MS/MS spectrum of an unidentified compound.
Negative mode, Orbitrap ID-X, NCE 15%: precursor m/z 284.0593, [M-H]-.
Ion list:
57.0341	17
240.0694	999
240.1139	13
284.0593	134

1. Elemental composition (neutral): C12H15NO5S
2. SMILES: O=S(=O)(c1ccccc1)N1CCOCC1CC(=O)O
